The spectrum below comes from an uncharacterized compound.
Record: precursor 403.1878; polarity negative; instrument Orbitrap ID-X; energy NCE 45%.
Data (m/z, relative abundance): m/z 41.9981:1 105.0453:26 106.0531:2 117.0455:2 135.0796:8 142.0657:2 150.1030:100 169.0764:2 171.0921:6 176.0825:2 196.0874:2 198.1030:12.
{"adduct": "[M-H]-", "formula": "C22H24N6O2", "smiles": "c1(-n2ncc3c2CCN(C(=O)C(=O)Nc2c4c(nn2C)CCCC4)C3)ccccc1"}
